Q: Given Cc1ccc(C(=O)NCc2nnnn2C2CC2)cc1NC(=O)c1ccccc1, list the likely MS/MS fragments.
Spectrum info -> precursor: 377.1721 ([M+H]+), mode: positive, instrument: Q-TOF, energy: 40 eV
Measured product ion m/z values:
77.0393,4 [C6H5+]; 105.0342,36 [C7H5O+];
107.0497,3 [C7H7O+]; 182.0970,4 [C13H12N+];
184.0765,5; 192.0813,6 [C14H10N+];
195.0685,3; 210.0919,35 [C14H12NO+];
238.0870,100 [C15H12NO2+]
